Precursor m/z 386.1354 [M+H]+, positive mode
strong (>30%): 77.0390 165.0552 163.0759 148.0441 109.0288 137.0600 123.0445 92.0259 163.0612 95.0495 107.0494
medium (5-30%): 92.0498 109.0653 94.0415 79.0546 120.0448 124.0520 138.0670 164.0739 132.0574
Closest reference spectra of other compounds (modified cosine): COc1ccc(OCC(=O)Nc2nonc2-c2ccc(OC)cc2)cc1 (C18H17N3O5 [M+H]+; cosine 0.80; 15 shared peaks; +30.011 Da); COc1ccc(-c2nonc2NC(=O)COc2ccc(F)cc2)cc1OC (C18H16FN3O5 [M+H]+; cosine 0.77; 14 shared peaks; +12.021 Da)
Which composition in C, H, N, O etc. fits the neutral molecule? C19H19N3O6
Key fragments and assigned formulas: 165.0552 C9H9O3+; 137.0600 C8H9O2+; 123.0445 C7H7O2+; 109.0288 C6H5O2+; 77.0390 C6H5+
Report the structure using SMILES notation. COc1ccc(OCC(=O)Nc2nonc2-c2ccc(OC)c(OC)c2)cc1
Instrument: Bruker timsTOF Pro 2
Collision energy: 60 eV
CCS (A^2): 190.0
